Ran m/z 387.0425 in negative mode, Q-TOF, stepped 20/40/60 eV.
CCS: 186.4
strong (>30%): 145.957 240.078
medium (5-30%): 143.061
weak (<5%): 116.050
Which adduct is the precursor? [M-H]-
Neutral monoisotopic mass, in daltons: 388.0494
Suggest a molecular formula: C18H14Cl2N4O2
Which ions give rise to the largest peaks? 240.078 C13H10N3O2-, 145.957 C5H2Cl2N-, 143.061 C9H7N2-, 116.050 C8H6N-
Functional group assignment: amide, lactam, nitrile, benzene ring, pyridine, aryl chloride
Output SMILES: N#Cc1ccc(CN2CCC(NC(=O)c3c(Cl)cncc3Cl)C2=O)cc1
